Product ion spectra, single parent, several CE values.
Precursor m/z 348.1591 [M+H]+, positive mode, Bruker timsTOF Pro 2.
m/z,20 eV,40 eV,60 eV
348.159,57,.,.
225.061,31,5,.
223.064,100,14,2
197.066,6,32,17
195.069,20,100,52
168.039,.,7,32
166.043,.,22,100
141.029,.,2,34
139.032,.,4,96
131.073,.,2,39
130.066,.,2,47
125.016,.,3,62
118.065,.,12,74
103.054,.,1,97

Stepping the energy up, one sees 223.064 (C11H12ClN2O+) lose its lead to 166.043 (C9H9ClN+).
1. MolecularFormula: C17H22ClN5O
2. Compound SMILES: CCCn1c(C)nnc1CN1CCNC(=O)C1c1ccccc1Cl
